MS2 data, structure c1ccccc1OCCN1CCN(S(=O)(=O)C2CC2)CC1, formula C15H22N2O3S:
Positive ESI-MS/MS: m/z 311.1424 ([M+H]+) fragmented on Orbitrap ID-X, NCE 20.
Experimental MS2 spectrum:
# Big peaks
311.142 [C15H23N2O3S+]
# Mid-size peaks
217.100 [C9H17N2O2S+]
# Small peaks
99.091 [C5H11N2+],112.099 [C6H12N2+]
